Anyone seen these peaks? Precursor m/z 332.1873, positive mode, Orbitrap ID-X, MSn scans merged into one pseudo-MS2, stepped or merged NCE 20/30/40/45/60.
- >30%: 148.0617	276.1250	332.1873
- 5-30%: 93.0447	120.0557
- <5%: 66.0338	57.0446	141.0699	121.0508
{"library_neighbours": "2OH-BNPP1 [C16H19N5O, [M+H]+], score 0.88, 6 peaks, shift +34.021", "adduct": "[M+H]+", "neutral_mass": "331.1797", "candidate_formulas": "C20H21N5 (+1.0 ppm), C17H30FNS2 (-1.0 ppm), C9H24ClF2N9 (-3.3 ppm); 13 CHNOPSFCl formulas within 5 ppm", "formula": "C20H21N5", "precursor_ion": "C20H22N5+", "class": "Benzenoids / Naphthalenes", "smiles": "CC(C)(C)n1nc(Cc2cccc3ccccc23)c2c(N)ncnc21"}
